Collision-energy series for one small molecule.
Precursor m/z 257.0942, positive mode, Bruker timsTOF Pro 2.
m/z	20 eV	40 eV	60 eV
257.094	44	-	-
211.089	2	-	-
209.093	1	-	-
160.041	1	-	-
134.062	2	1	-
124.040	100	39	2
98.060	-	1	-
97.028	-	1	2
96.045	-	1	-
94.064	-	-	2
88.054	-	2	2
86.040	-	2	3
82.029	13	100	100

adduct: [M+H]+
fragments: 82.029 C4H4NO+
formula: C11H13FN2O4
smiles: Cc1noc(C)c1C(=O)N1CCC(F)(C(=O)O)C1
